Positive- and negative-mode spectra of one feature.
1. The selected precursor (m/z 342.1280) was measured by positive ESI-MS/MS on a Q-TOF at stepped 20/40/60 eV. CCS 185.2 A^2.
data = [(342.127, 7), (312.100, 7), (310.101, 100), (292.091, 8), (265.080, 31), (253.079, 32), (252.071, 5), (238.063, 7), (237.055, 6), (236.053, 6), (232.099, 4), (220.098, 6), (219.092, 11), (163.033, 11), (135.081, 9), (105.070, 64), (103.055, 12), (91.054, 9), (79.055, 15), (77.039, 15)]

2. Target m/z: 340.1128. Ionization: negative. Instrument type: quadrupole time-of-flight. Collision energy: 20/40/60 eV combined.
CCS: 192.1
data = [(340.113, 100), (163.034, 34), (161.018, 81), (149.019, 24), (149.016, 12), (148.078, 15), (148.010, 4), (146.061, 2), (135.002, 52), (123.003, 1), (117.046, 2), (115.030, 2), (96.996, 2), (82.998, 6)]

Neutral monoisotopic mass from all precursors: 341.1207 from 342.1280 as [M+H]+; 341.1201 from 340.1128 as [M-H]-.
Neutral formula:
C18H19N3O2S
Assign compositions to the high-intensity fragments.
from the [M-H]- precursor, 163.034 C8H7N2S-, 161.018 C8H5N2S-, 149.019 C7H5N2S-, 148.078 C9H10NO-, 82.998 C4H3S-
Elucidated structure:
C(C(=O)NCc1cccc(COC)c1)n1ccc(-c2ccsc2)n1
